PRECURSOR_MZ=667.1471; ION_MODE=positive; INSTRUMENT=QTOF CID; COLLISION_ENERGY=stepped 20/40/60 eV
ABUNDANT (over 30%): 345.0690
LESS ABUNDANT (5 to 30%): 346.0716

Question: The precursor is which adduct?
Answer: [2M+Na]+
Question: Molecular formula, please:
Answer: C15H15FN2O3S
Question: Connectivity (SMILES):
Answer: c12c(cccc1S(=O)(=O)N(C)c1ccc(F)cn1)CC(C)O2
